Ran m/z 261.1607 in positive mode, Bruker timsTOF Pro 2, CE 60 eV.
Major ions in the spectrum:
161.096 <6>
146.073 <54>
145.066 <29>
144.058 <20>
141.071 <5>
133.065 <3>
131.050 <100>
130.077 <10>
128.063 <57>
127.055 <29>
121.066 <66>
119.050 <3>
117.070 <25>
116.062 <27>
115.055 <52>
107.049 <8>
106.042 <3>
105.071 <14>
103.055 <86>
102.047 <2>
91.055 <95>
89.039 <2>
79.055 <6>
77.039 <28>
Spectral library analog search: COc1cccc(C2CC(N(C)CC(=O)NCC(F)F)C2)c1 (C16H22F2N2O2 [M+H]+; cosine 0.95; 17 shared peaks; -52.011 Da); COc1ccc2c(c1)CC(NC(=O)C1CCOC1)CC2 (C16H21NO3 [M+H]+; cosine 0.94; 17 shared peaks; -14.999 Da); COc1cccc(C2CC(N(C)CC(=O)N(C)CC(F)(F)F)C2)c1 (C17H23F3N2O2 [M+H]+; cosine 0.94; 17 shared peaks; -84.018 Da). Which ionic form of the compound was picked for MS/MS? [M+H]+. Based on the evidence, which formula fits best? C15H20N2O2. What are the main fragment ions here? 131.050 C9H7O+; 103.055 C8H7+; 91.055 C7H7+. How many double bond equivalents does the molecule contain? 7. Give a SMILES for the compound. COc1cccc2c1CCC(NC1(C(N)=O)CC1)C2. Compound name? 1-[(5-methoxy-1,2,3,4-tetrahydronaphthalen-2-yl)amino]cyclopropane-1-carboxamide.
